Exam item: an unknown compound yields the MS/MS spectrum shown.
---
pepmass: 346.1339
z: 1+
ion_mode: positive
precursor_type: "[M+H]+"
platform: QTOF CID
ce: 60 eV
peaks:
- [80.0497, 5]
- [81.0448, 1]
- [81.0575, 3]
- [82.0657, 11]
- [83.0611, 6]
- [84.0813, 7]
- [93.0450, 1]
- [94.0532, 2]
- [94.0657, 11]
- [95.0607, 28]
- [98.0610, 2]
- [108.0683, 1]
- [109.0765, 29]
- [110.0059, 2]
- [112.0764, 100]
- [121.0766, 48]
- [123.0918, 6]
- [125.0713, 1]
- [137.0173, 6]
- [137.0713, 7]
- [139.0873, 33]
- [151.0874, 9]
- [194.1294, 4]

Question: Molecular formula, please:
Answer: C16H19N5O2S
Question: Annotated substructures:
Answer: tertiary amine, morpholine, thiophene, pyrazole
Question: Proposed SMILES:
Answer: c1ccc(-c2noc(CN3CCOC(Cn4cc(C)cn4)C3)n2)s1
